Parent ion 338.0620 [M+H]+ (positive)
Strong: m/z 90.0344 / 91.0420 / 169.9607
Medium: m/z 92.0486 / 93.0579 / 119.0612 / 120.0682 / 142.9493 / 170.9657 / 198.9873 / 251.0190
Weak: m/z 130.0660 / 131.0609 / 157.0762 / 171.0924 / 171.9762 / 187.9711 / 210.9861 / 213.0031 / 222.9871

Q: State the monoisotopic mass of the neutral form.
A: 337.0538
Q: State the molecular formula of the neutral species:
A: C13H16BrN5O
Q: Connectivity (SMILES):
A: Cc1cc(Br)cnc1N1CCC(O)(Cn2ccnn2)C1
Q: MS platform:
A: Bruker timsTOF Pro 2
Q: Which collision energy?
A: 60 eV
Q: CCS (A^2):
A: 163.6
